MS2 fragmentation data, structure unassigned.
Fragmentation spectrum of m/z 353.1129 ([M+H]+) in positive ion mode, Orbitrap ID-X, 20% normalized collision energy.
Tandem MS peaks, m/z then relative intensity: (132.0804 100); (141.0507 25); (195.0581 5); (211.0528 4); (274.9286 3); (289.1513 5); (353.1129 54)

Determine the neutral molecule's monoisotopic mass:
352.1057
Precursor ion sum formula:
C17H19F2N2O2S+
Formula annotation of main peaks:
211.0528 C9H11N2O2S+; 195.0581 C9H11N2OS+; 141.0507 C8H7F2+; 132.0804 C9H10N+
What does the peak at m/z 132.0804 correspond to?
C9H10N+
Going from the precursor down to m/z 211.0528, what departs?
C8H8F2
Formula:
C17H18F2N2O2S
Equivalents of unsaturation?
9
Q: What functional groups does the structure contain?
sulfonamide; benzene ring; pyridine
Annotation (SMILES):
O=S(=O)(Cc1ccc(C(F)F)cc1)NCC1(c2ccccn2)CC1
